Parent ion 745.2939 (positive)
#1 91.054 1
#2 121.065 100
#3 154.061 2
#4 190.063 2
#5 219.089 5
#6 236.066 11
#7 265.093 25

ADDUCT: [2M+H]+
FORMULA: C18H20N4O5
SMILES: COc1ccc(CN2CC(C(=O)Nc3ccn(CC(=O)O)n3)CC2=O)cc1
INSTRUMENT: Bruker timsTOF Pro 2
COLLISION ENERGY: 60 eV
CCS: 258.0
